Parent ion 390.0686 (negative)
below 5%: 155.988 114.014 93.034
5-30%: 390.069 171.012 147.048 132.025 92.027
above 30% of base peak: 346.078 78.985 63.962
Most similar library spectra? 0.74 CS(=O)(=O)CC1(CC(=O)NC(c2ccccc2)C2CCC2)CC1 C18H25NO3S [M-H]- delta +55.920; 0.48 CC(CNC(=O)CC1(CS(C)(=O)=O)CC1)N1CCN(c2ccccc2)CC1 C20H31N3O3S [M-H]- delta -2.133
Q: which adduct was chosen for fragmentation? [M-H]-
Candidate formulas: C15H21NO7S2 (-0.2 ppm), C19H11ClFN7 (+2.6 ppm), C15H25Cl2F2NS2 (-3.8 ppm), C16H23ClNO4PS (-3.9 ppm), C10H15FN9O3PS (+4.7 ppm); 88 CHNOPSFCl formulas within 5 ppm
Formula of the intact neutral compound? C15H21NO7S2
Assign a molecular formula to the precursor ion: C15H20NO7S2-
Product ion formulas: 346.078 C14H20NO5S2-, 171.012 C7H7O3S-, 155.988 C6H4O3S-, 147.048 C6H11O2S-, 132.025 C5H8O2S-, 92.027 C6H4O-, 78.985 CH3O2S-, 63.962 O2S-
What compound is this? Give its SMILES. COc1ccc(S(=O)(=O)N2CCCC(S(C)(=O)=O)CC2)cc1C(=O)O
MS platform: Orbitrap ID-X, MSn scans merged into one pseudo-MS2
Energy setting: NCE 15/20/30/40/60 merged
